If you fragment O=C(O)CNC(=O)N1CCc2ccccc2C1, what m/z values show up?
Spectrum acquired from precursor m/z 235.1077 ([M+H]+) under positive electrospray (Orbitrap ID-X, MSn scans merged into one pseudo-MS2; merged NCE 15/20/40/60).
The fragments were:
**big peaks** 115.0541 [C9H7+]; 142.0651 [C10H8N+]; 160.0756 [C10H10NO+]
**mid-size peaks** 89.0385 [C7H5+]; 91.0541 [C7H7+]; 105.0698 [C8H9+]; 116.0494 [C8H6N+]; 117.0698 [C9H9+]
